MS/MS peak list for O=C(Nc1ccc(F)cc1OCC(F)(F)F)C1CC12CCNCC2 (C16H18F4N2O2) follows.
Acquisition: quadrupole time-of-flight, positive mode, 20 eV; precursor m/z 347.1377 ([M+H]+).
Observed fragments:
[109.065]=0.10 = C7H9O+; [110.097]=0.04 = C7H12N+; [138.092]=0.59 = C8H12NO+; [318.112]=0.27 = C15H16F4NO2+; [347.138]=1.00 = C16H19F4N2O2+
CCS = 176.6
